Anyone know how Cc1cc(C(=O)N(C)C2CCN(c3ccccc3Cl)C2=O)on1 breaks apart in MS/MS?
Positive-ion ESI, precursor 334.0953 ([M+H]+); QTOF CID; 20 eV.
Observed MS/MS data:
140.027 100
334.096 67
166.043 10
167.082 6
194.037 2
Ion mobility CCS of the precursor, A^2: 173.9
